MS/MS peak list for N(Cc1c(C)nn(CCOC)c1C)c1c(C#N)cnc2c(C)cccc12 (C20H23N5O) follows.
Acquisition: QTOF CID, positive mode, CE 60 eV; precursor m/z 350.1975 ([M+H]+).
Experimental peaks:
```text
82.0648   142
96.0809   77
109.0761   322 = C6H9N2+
118.0676   103
123.0923   181 = C7H11N2+
135.0920   82 = C8H11N2+
181.0638   999
196.0853   121
```
